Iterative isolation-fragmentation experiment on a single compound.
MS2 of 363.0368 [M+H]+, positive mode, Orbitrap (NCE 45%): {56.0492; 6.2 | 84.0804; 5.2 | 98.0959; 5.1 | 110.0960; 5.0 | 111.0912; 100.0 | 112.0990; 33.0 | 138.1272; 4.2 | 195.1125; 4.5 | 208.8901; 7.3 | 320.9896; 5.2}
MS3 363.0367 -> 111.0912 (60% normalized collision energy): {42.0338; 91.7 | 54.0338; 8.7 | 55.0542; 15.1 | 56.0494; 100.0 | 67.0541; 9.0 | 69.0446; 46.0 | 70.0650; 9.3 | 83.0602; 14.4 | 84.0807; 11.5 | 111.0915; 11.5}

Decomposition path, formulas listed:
C13H20BrN2O3S+ -(C7H9BrO3S)-> C6H11N2+
MolecularFormula: C13H19BrN2O3S. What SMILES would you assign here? CC1CC(N2CCCC2)CN1S(=O)(=O)c1occc1Br.
